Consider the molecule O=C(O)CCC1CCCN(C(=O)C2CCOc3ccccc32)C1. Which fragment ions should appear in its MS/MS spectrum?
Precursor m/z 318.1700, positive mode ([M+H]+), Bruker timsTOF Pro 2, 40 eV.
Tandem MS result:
m/z (Th)             RelativeIntensity
133.0654             1000
105.0705             430
140.1074             292
96.0814              240
158.1183             63
133.0288             32
79.0550              25
262.1449             25
